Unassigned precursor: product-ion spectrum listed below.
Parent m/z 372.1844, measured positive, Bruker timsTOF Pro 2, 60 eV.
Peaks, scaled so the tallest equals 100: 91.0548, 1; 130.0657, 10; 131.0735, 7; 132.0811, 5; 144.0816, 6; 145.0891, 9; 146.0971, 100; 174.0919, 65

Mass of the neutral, [M+H]+ basis: 372.1844 - 1.0073 = 371.1771 Da
10 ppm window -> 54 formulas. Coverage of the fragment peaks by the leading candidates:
C16H23F2N5O3 +0.6 ppm, 100%
C18H29NO5S +1.3 ppm, 100%
C21H26ClN3O +1.8 ppm, 100%
C19H25N5OS -2.3 ppm, 100%
C22H21N5O +6.8 ppm, 100%
Both C21H26ClN3O and C22H21N5O annotate the same product ions, yet the formula is C21H26ClN3O (+1.8 ppm, RDBE 10).
With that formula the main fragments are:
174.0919 C11H12NO+, loss of C10H15ClN2
146.0971 C10H12N+, loss of C11H15ClN2O
145.0891 C10H11N+, loss of C11H16ClN2O
131.0735 C9H9N+, loss of C12H18ClN2O
130.0657 C9H8N+, loss of C12H19ClN2O
Which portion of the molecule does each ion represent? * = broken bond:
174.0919 *Cc1ccc2c(c1)CCC(=O)N2C
146.0971 *CC(c1ccccc1*)N(C)C
145.0891 *CC(c1ccccc1*)N(C)C
131.0735 *c1ccccc1C(*)N(C)C
The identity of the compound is CN1C(=O)CCc2cc(CNCC(c3ccccc3Cl)N(C)C)ccc21, formula C21H26ClN3O.
Alternative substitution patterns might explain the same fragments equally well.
